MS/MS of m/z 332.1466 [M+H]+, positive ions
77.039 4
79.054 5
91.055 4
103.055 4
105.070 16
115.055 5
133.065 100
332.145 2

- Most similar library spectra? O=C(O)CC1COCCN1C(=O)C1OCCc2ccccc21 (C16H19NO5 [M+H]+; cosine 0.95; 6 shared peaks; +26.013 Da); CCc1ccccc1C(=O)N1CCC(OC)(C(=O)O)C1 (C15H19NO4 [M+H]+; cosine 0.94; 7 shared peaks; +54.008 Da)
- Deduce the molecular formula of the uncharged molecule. C19H19F2NO2
- Do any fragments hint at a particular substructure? 91.055 = benzyl/tropylium, 77.039 = phenyl
- Canonical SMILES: CC(F)(F)c1cccc(NC(=O)CC2OCCc3ccccc32)c1
- Instrument: Bruker timsTOF Pro 2
- Energy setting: 20/40/60 eV combined
- CCS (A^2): 176.8
